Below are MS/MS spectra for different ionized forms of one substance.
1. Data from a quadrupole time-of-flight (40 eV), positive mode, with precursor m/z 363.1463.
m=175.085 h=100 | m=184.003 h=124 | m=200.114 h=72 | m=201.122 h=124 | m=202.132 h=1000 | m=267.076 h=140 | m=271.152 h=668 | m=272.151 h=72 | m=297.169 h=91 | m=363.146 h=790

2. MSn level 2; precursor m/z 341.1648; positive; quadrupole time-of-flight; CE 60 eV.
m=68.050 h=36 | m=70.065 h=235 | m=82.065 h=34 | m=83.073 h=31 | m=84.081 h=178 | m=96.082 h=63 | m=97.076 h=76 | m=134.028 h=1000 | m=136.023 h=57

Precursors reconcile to 340.1571 from 363.1463 as [M+Na]+; 340.1575 from 341.1648 as [M+H]+.
Suggest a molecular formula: C15H24N4O3S. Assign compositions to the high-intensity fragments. from the [M+Na]+ precursor, 297.169 C15H22N4NaO+; 271.152 C13H20N4NaO+; 202.132 C10H17N3Na+; 184.003 C5H7NNaO3S+; 175.085 C8H12N2NaO+. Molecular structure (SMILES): Cc1cc(C)n(C2CCCN(C(=O)CN3CCCS3(=O)=O)C2)n1.
